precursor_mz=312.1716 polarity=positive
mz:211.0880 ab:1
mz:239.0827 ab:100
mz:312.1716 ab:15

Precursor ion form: [M+H]+
What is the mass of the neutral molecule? 311.1634
Molecular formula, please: C18H21N3O2
Candidate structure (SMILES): Cc1ccc(NC(=O)c2cccnc2)cc1C(=O)N(C)C(C)C
Instrument: Bruker timsTOF Pro 2
CE: 20 eV
CCS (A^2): 178.4
